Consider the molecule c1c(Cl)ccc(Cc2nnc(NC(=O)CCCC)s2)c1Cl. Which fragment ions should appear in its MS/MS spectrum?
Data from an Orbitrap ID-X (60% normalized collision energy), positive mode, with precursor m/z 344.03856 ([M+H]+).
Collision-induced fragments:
mass/charge: 43.02910 47.99018 57.06981 58.99492 59.99018 75.00101 114.01194 158.97623 242.95480 259.98102
I(rel): 4 3 8 31 5 28 100 28 2 47
assignment: - - [C4H9+] - - - [C3H4N3S+] [C7H5Cl2+] [C9H5Cl2N2S+] [C9H8Cl2N3S+]
